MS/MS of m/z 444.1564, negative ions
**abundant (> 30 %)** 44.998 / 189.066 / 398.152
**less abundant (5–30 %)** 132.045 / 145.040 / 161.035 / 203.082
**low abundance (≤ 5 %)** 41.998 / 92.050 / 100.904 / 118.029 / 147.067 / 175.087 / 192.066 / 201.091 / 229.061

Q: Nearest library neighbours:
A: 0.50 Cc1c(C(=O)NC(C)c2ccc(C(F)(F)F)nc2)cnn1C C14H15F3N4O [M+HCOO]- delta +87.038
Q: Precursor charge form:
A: [M+HCOO]-
Q: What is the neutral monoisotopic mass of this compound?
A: 399.1594
Q: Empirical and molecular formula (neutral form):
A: C21H22FN3O4
Q: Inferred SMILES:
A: CCn1c(=O)c2ccccc2n(CC(=O)NC(C)c2cc(F)ccc2OC)c1=O
Q: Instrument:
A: Orbitrap ID-X
Q: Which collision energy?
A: merged NCE 15/20/60
